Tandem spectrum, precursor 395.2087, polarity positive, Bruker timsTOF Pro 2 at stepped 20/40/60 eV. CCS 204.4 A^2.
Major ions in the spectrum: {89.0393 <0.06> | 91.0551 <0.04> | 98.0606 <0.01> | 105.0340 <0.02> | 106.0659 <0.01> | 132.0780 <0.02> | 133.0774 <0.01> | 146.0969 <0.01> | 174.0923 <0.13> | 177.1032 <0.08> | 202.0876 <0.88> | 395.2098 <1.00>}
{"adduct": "[M+H]+", "formula": "C22H26N4O3", "smiles": "n1c(CNC(=O)c2ccc(CN3CCCC3=O)cc2)cccc1N1CCOCC1"}
